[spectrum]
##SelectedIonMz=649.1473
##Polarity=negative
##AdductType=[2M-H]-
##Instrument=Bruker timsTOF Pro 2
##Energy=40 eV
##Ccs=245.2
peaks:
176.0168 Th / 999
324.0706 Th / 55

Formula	C18H15NO3S
Fragments	324.0706 C18H14NO3S-, 176.0168 C9H6NOS-
Smiles	OC(=O)C(CNC(=O)c1ccc2sccc2c1)c1ccccc1
